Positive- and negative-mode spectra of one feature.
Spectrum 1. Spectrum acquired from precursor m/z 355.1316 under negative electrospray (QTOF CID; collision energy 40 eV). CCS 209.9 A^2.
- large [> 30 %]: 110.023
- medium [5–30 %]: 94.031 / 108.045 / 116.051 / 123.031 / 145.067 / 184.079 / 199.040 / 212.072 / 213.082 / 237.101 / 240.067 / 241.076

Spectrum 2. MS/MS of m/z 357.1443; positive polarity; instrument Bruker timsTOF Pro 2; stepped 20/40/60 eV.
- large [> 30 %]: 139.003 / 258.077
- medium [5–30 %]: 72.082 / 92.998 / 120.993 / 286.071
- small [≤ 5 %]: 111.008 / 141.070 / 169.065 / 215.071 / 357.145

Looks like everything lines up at 356.1389 from 355.1316 as [M-H]-; 356.1370 from 357.1443 as [M+H]+ neutral.
FORMULA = C19H20N2O5
FRAGMENTS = from the [M-H]- precursor, 213.082 C13H11NO2-; 212.072 C13H10NO2-; 184.079 C12H10NO-; 108.045 C6H6NO-; 94.031 C5H4NO-
SMILES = O=C(O)c1coc(C(=O)NC(Cc2ccccc2)C(=O)N2CCCC2)c1
NAME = 5-{[1-oxo-3-phenyl-1-(pyrrolidin-1-yl)propan-2-yl]carbamoyl}furan-3-carboxylic acid
